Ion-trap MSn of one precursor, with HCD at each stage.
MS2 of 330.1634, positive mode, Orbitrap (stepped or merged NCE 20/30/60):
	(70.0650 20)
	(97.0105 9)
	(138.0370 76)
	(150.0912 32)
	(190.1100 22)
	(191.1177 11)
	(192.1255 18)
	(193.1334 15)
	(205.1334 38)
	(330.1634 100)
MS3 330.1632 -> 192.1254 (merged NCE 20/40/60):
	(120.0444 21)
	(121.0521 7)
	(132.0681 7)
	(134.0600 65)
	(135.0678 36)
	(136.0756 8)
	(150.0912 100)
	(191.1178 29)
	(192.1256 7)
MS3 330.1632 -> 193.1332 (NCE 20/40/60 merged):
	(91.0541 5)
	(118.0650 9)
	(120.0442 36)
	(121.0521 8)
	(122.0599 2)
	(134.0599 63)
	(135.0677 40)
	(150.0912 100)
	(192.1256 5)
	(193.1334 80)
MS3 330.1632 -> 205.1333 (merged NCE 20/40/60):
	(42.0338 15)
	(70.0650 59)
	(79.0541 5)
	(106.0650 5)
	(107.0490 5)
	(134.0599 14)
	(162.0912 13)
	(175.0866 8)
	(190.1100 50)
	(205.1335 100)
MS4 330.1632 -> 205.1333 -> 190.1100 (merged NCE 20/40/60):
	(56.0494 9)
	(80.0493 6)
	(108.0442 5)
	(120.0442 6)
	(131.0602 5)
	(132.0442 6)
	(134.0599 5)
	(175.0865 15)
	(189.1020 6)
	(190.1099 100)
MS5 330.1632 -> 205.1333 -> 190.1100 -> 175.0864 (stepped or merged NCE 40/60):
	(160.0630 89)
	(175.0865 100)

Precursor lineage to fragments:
C18H24N3OS+ -(C7H8NS)-> C11H16N2O+
C18H24N3OS+ -(C7H7NS)-> C11H17N2O+
C18H24N3OS+ -(C6H7NS)-> C12H17N2O+ -(CH3)-> C11H14N2O+ -(CH3)-> C10H11N2O+
ADDUCT: [M+H]+
FORMULA: C18H23N3OS
NAME: 1-({4H,5H,6H-cyclopenta[d][1,3]thiazol-2-yl}methyl)-4-(2-methoxyphenyl)piperazine
SMILES: c1ccc(N2CCN(Cc3nc4c(s3)CCC4)CC2)c(OC)c1
